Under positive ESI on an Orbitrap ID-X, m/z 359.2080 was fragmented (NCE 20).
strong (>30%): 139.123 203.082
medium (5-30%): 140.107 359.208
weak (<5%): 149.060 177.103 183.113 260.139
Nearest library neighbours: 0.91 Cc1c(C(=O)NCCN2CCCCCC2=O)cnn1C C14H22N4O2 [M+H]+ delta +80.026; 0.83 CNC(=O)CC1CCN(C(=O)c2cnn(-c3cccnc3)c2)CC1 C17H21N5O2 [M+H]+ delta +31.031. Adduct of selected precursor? [M+H]+. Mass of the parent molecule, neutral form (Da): 358.2005. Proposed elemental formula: C19H26N4O3. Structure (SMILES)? CN1CCC(=O)Nc2cc(C(=O)NCC(C)N3CCCCC3=O)ccc21.
